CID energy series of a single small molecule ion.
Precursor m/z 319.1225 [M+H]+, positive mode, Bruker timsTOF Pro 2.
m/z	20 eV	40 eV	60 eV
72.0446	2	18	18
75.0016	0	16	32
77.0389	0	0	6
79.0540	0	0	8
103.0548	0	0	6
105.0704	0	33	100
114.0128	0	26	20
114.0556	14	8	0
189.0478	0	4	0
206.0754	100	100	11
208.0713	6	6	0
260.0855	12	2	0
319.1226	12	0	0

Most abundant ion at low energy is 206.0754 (C10H12N3S+); at high energy it is 105.0704 (C8H9+).
FORMULA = C15H18N4O2S
SMILES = CC(=O)NCCC(=O)Nc1nnc(Cc2ccc(C)cc2)s1
